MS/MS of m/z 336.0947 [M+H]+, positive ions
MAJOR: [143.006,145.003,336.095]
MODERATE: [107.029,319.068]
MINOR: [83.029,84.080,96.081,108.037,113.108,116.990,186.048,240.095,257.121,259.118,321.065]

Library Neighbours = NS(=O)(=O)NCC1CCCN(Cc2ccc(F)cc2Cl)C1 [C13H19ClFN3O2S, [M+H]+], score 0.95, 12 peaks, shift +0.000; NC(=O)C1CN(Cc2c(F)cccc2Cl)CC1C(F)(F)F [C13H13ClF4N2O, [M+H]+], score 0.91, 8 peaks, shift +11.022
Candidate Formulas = C13H19ClFN3O2S (+1.1 ppm), C11H18N3O7P (-2.4 ppm), C11H10FN9O3 (-4.9 ppm), C16H15F2N3OS (-8.9 ppm); 81 CHNOPSFCl formulas within 10 ppm
Formula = C13H19ClFN3O2S
Neutral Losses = H3N (ammonia) to 319.068
Rdbe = 5
Groups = tertiary amine; sulfonamide; benzene ring; piperidine; aryl fluoride; aryl chloride
Smiles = NS(=O)(=O)NCC1CCCN(Cc2c(F)cccc2Cl)C1
Instrument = Bruker timsTOF Pro 2
Collision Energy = 20/40/60 eV combined
Ccs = 168.3
